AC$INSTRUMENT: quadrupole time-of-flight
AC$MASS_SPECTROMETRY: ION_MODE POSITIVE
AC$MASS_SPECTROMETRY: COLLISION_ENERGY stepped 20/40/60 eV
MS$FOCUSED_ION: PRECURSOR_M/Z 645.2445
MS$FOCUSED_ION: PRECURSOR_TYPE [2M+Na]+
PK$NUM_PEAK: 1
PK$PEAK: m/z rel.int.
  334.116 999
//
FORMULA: C17H17N3O3
PRECURSOR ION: C34H34N6NaO6+
FRAGMENTS: 334.116 C17H17N3NaO3+
RDBE: 11
